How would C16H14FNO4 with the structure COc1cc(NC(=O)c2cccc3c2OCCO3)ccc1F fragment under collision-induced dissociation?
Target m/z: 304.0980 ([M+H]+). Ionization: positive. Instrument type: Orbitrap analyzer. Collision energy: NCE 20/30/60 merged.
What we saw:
x=79.0538 y=64
x=91.0539 y=25
x=107.0124 y=142
x=107.0487 y=118
x=121.0280 y=41
x=135.0437 y=31
x=137.0595 y=102
x=140.0504 y=23
x=163.0388 y=1000
x=168.0455 y=29
x=304.0978 y=824
